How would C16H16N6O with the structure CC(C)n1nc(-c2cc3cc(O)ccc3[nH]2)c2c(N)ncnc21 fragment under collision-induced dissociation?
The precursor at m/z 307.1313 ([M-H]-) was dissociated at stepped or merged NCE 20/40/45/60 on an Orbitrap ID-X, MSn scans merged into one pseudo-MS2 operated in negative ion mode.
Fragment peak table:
Peak: 65.014 / 8
Peak: 157.041 / 10
Peak: 181.041 / 9
Peak: 238.073 / 100
Peak: 263.068 / 29
Peak: 264.075 / 27
Peak: 265.083 / 21
Peak: 307.130 / 66
